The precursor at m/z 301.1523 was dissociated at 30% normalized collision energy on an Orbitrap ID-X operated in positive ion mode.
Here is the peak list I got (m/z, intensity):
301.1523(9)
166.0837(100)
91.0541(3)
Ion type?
[M+H]+
Formula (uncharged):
C15H19F3N2O
SMILES:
O=C(CN1CCC(C(F)(F)F)CC1)NCc1ccccc1
